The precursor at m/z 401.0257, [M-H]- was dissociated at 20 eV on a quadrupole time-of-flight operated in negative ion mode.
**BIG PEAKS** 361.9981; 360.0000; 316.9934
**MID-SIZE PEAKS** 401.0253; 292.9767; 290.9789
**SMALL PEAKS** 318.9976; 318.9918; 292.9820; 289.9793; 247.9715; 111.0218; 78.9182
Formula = C17H15BrN4O3
Smiles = Cc1noc(C(C)NC(=O)c2ccc(Oc3ccc(Br)cc3)nc2)n1
